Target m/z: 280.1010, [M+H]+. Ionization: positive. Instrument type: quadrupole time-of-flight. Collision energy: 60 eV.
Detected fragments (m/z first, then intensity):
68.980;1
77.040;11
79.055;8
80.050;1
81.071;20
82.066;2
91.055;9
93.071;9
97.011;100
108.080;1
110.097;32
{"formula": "C14H17NO3S", "smiles": "C12(C(=O)O)CCCC1CN(C(=O)Cc1ccsc1)C2", "name": "rac-(3aR,6aR)-2-[2-(thiophen-3-yl)acetyl]-octahydrocyclopenta[c]pyrrole-3a-carboxylic acid"}
